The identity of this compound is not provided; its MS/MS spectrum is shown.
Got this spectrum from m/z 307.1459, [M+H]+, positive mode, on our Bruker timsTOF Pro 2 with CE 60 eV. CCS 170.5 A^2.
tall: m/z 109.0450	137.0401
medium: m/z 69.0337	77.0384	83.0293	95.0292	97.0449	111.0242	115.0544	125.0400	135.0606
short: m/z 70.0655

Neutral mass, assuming [M+H]+: 307.1459 - 1.0073 = 306.1386 Da.
Tolerance 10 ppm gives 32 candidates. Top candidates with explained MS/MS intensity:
C16H19FN2O3 +2.1 ppm, 100%
C9H16F2N8O2 +7.2 ppm, 96%
C11H17F3N6O -9.7 ppm, 96%
Fragment-based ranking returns C16H19FN2O3; error = +2.1 ppm, RDBE = 8.
Fragment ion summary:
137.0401 C8H6FO+, loss of C8H14N2O2
125.0400 C7H6FO+, loss of C9H14N2O2
115.0544 C9H7+, loss of C7H13FN2O3
109.0450 C7H6F+, loss of C9H14N2O3; fluorobenzyl
95.0292 C6H4F+, loss of C10H16N2O3
83.0293 C5H4F+, loss of C11H16N2O3
69.0337 C4H5O+, loss of C12H15FN2O2
Proposed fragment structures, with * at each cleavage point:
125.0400 *C(*)Oc1cccc(F)c1
95.0292 *c1cccc(F)c1
Compound: 1-[3-(3-fluorophenoxy)pyrrolidine-1-carbonyl]-N-methylcyclopropane-1-carboxamide. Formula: C16H19FN2O3. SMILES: CNC(=O)C1(C(=O)N2CCC(Oc3cccc(F)c3)C2)CC1.
The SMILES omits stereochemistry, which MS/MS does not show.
